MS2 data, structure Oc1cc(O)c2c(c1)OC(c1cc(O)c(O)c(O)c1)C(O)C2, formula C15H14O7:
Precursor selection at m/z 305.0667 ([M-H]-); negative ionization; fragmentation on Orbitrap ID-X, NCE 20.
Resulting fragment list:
{"peak_mz": [305.0652, 125.0245, 179.0349, 165.0194, 219.0658, 137.0245, 167.0350, 139.0402, 261.0757, 221.0449, 177.0557, 204.0426, 203.0347, 191.0711, 161.0244, 243.0645],
 "h": [100, 65, 43, 28, 22, 21, 21, 18, 15, 13, 4, 3, 3, 2, 2, 2],
 "assignment": ["C15H13O7-", "C6H5O3-", "C9H7O4-", "C8H5O4-", "C12H11O4-", "C7H5O3-", "C8H7O4-", "C7H7O3-", "C14H13O5-", "", "", "", "", "", "C9H5O3-", ""]}
